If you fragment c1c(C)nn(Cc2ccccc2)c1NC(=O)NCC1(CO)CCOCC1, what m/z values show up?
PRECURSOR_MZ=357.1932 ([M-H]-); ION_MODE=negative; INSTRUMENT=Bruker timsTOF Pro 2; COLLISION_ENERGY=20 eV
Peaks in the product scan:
95.049; 4 [C6H7O-] / 113.060; 29 [C6H9O2-] / 170.082; 100 [C8H12NO3-] / 186.104; 77 [C11H12N3-] / 357.194; 23 [C19H25N4O3-]
